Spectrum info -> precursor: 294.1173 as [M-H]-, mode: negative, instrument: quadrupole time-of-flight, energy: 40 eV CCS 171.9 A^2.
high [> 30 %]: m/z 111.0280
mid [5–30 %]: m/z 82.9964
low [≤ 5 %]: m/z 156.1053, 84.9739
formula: C15H21NO3S
fragments: 111.0280 C6H7S-, 82.9964 C4H3S-
groups: carboxylic acid, amide, piperidine, thiophene
name: 3-[1-(3-ethylthiophene-2-carbonyl)piperidin-3-yl]propanoic acid
smiles: CCc1ccsc1C(=O)N1CCCC(CCC(=O)O)C1
